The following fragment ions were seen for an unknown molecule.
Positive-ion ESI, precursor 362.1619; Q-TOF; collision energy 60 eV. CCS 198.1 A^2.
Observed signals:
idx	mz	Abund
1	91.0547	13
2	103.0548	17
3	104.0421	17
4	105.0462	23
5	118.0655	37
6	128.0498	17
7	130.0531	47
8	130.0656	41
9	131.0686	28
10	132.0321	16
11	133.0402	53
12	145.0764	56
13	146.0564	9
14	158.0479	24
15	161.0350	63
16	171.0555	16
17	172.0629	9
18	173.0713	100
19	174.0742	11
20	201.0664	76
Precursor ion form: [M+H]+. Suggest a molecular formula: C20H19N5O2. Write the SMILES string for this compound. Cc1ccc2[nH]c(CNC(=O)c3ccc4c(c3)[nH]c(=O)n4C3CC3)nc2c1.
